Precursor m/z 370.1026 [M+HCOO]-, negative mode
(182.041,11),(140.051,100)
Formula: C15H14F3N3O2
Fragments: 140.051 C7H7FNO-
Smiles: O=C(NCc1ccncc1)NCc1c(F)cccc1OC(F)F
Instrument: Bruker timsTOF Pro 2
Collision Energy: 40 eV
Ccs: 179.3
